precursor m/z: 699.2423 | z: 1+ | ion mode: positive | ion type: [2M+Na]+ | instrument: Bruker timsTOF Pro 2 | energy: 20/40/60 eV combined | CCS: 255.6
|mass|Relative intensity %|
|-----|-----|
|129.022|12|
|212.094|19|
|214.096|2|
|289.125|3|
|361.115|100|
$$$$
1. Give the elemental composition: C14H19ClN6O2
2. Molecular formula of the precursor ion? C28H38Cl2N12NaO4+
3. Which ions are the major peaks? 212.094 C10H15ClN3+; 129.022 C5H6ClN2+
4. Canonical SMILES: COC(=O)c1cn(C2CCCN(Cc3c(Cl)cnn3C)C2)nn1
